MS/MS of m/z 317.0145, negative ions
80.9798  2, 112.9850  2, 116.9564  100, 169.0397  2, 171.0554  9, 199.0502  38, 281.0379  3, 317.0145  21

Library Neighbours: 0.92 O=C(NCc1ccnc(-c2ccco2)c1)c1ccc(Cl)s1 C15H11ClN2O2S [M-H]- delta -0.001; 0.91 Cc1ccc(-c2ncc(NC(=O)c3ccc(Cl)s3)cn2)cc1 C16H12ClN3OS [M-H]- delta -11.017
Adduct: [M-H]-
Candidate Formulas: C9H6N10S2 (-0.2 ppm), C11H10O11 (-1.7 ppm), C15H11ClN2O2S (-3.8 ppm), C14H8FN2O4P (+3.8 ppm); 42 CHNOPSFCl formulas within 5 ppm
Formula: C15H11ClN2O2S
Fragments: 199.0502 C11H7N2O2-, 171.0554 C10H7N2O-, 116.9564 C4H2ClS-
Groups: amide; pyridine; furan; thiophene; aryl chloride
Smiles: O=C(NCc1cncc(-c2ccoc2)c1)c1ccc(Cl)s1
Instrument: Orbitrap ID-X
Collision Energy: NCE 20
